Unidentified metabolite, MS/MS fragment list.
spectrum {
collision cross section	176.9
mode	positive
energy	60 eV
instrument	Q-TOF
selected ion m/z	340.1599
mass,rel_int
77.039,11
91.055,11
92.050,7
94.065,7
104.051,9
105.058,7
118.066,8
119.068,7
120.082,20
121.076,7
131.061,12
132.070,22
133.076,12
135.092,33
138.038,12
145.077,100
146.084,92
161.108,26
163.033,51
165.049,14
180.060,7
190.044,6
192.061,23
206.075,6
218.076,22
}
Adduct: [M+H]+
Formula: C18H21N5S
Smiles: Cc1nccc(C2CCCN(c3ncnc4sc(C)c(C)c34)C2)n1
